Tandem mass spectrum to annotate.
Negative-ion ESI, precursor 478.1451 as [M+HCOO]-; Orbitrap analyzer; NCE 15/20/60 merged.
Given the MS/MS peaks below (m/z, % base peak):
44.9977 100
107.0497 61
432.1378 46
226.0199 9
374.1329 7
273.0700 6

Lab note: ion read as [M+HCOO]-, so M = 478.1451 - 44.9982 = 433.1469 Da.
Taking C24H23N3O3S from the 101 candidates at 5 ppm (+2.0 ppm error, RDBE 15).
Interpreting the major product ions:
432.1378 C24H22N3O3S-, loss of formic acid from the adduct (CH2O2)
374.1329 C22H20N3OS-, loss of C3H4O4
273.0700 C14H13N2O2S-, loss of C11H11NO3
107.0497 C7H7O-, loss of C18H17N3O4S
It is N-[(6-ETHYL-5-OXO-5,6-DIHYDROPYRIDO[2,3-B][1,5]BENZOTHIAZEPIN-9-YL)METHYL]-2-(3-METHYLPHENOXY)ACETAMIDE, C24H23N3O3S; SMILES string Cc1cccc(OCC(=O)NCc2ccc3c(c2)Sc2ncccc2C(=O)N3CC)c1.
